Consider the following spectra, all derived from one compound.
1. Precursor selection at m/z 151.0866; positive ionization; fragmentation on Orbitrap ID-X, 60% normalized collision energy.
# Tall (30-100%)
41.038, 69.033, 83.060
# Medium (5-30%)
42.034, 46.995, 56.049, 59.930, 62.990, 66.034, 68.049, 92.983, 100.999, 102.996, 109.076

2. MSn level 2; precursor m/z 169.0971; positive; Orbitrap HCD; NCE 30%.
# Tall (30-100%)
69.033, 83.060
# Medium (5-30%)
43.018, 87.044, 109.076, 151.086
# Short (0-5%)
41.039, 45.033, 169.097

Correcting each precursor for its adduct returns 168.0899 from 151.0866 as [M+H-H2O]+, 168.0898 from 169.0971 as [M+H]+.
Which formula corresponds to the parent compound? C8H12N2O2. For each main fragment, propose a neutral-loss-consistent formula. from the [M+H]+ precursor, 151.086 C8H11N2O+; 109.076 C6H9N2+; 83.060 C4H7N2+; 69.033 C4H5O+; 43.018 C2H3O+. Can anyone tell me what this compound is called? 3-(3-methyl-1H-pyrazol-1-yl)butanoic acid. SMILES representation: Cc1ccn(C(C)CC(=O)O)n1.
